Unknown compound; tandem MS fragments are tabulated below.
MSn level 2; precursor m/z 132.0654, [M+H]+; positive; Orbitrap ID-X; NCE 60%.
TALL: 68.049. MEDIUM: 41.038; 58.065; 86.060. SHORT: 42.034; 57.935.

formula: C5H9NO3
name: L-Hydroxyproline
smiles: O=C(O)C1CC(O)CN1
reported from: Vicia faba, Caenorhabditis elegans, among others
